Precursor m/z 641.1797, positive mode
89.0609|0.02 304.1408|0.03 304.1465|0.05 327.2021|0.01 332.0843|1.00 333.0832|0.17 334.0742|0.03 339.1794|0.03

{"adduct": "[2M+Na]+", "formula": "C14H16FN3O2S", "groups": "sulfonamide, benzene ring, piperidine, pyrazole, aryl fluoride", "smiles": "O=S(=O)(c1ccc(-n2cccn2)c(F)c1)N1CCCCC1", "instrument": "Bruker timsTOF Pro 2", "collision_energy": "stepped 20/40/60 eV", "ccs": "250.4"}
